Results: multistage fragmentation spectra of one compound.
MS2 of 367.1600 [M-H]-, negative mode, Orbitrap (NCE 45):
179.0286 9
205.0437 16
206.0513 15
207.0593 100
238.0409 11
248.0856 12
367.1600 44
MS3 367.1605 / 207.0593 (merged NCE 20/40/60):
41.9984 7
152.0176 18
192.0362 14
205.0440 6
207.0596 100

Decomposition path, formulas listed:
C20H23N4OS-, minus C10H12N2 gives C10H11N2OS-
FORMULA	C20H24N4OS
SMILES	Cc1sc2nc(C(C)N3CC(N)C(c4ccccc4)C3)[nH]c(=O)c2c1C
